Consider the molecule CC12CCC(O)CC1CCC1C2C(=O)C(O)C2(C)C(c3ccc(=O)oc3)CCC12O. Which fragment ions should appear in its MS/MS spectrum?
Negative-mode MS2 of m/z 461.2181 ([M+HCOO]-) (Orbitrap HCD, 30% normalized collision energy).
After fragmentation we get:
- productMz=415.2124 | height=0.63 | annotation=C24H31O6-
- productMz=397.2021 | height=0.06 | annotation=C24H29O5-
- productMz=371.2223 | height=0.06 | annotation=C23H31O4-
- productMz=353.2120 | height=0.05 | annotation=C23H29O3-
- productMz=277.1439 | height=0.06 | annotation=C16H21O4-
- productMz=44.9976 | height=1.00
